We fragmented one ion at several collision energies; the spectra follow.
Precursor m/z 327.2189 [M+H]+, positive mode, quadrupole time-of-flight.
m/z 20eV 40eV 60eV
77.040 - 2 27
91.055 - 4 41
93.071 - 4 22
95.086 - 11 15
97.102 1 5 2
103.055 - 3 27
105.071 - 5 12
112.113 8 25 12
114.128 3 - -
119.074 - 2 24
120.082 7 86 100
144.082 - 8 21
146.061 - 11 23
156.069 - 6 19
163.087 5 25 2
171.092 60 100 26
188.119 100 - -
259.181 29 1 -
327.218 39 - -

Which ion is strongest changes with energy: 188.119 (C11H14N3+) at the low end, 120.082 (C8H10N+) at the high end.
1. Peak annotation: 259.181 C16H23N2O+; 188.119 C11H14N3+; 171.092 C11H11N2+; 163.087 C9H11N2O+; 156.069 C10H8N2+; 146.061 C9H8NO+; 120.082 C8H10N+; 119.074 C8H9N+
2. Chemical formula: C19H26N4O
3. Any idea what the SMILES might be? CC1(C)CCCC1NC(=O)NCc1cccc(Cn2cccn2)c1
